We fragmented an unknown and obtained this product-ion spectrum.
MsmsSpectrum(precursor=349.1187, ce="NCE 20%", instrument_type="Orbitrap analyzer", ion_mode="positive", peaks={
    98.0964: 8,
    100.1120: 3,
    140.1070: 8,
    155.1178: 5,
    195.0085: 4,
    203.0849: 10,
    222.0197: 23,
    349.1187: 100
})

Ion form [M+H]+; neutral M computed as 349.1187 - 1.0073 = 348.1114.
Elemental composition C15H19F3N2O2S (-1.5 ppm, RDBE 6), picked from 47 formulas within 5 ppm.
Going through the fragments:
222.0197 C8H7F3NOS+, loss of C7H13NO
203.0849 C8H15N2O2S+, loss of C7H5F3
140.1070 C8H14NO+, loss of C7H6F3NOS
100.1120 C6H14N+, loss of C9H6F3NO2S
98.0964 C6H12N+, loss of C9H8F3NO2S
Annotation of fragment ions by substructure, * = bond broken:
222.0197 *CN=S(=O)(c1ccccc1)C(F)(F)F
203.0849 *S(*)(=O)=NCC(=O)N1CCCCCC1
140.1070 *CC(=O)N1CCCCCC1
100.1120 *N1CCCCCC1
Structure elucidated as O=C(CN=S(=O)(c1ccccc1)C(F)(F)F)N1CCCCCC1; its formula is C15H19F3N2O2S.
